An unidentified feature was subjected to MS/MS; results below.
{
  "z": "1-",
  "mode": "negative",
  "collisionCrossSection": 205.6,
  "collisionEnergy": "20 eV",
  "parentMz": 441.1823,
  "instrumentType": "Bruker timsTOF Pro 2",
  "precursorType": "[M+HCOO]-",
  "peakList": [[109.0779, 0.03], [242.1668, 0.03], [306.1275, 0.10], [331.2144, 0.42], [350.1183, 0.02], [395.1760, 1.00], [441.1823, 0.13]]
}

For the [M+HCOO]- case the neutral comes to 441.1823 - 44.9982 = 396.1841 Da.
Elemental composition C18H28N4O4S (+2.5 ppm, RDBE 7), picked from 92 formulas within 10 ppm.
Subformula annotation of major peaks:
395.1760 C18H27N4O4S-, loss of formic acid from the adduct (CH2O2)
331.2144 C18H27N4O2-, loss of CH2O4S
306.1275 C15H20N3O2S-, loss of C4H9NO4
242.1668 C15H20N3-, loss of C4H9NO6S
Parts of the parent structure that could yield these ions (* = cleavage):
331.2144 *CCC(C(=O)N(C)C)C1(*)CN(C(=O)c2cc(C(C)C)nn2CC)C1
Note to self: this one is CCn1nc(C(C)C)cc1C(=O)N1CC2(C1)C(C(=O)N(C)C)CCS2(=O)=O, C18H28N4O4S.
